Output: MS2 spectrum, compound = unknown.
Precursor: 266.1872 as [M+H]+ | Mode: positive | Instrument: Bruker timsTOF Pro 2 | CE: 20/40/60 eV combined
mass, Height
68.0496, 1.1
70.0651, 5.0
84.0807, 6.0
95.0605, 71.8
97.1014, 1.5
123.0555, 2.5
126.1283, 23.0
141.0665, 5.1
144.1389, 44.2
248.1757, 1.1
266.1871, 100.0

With [M+H]+ as the ion type, we get M = 266.1872 - 1.0073 = 265.1799.
10 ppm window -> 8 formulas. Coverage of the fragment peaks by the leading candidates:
C11H24FN3O3 -0.9 ppm, 49%
C12H28NO3P -2.9 ppm, 49%
C14H23N3O2 +3.4 ppm, 99%
C11H27N3O2S -9.3 ppm, 49%
Since C14H23N3O2 explains more fragment intensity than any rival, it was chosen (+3.4 ppm, RDBE 5).
Fragment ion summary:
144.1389 C8H18NO+, loss of C6H6N2O
126.1283 C8H16N+, loss of C6H8N2O2
95.0605 C5H7N2+, loss of C9H17NO2
84.0807 C5H10N+, loss of C9H14N2O2
70.0651 C4H8N+, loss of C10H16N2O2; pyrrolinium (proline/pyrrolidine immonium)
Possible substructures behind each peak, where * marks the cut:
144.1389 *N1CCC(CO)(C(C)C)C1
126.1283 *CC1(C(C)C)CCN(*)C1
95.0605 *Cc1cc(C)[nH]n1
Answer: C14H23N3O2, Cc1cc(CC(=O)N2CCC(CO)(C(C)C)C2)n[nH]1
